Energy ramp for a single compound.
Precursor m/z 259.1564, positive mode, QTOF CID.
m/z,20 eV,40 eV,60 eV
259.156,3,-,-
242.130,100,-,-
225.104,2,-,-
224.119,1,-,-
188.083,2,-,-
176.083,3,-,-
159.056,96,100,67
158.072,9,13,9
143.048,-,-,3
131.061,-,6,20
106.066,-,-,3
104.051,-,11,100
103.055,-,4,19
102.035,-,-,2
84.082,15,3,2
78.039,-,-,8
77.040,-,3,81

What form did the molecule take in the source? [M+H]+
MS2 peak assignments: 242.130 C14H16N3O+; 159.056 C9H7N2O+; 158.072 C9H8N3+; 131.061 C8H7N2+; 84.082 C5H10N+; 77.040 C6H5+
What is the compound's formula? C14H18N4O
Identify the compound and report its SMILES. Cc1ccc2[nH]nc(C(=O)NC(CN)C3CC3)c2c1
